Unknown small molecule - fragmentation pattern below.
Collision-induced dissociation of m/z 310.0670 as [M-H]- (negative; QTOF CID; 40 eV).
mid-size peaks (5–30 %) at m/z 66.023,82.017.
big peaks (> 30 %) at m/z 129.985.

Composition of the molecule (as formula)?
C13H14FN3O3S
Proposed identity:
N-[2-(cyclopropylmethoxy)-4-fluorophenyl]-1H-pyrazole-4-sulfonamide
Predicted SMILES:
O=S(=O)(Nc1ccc(F)cc1OCC1CC1)c1cn[nH]c1
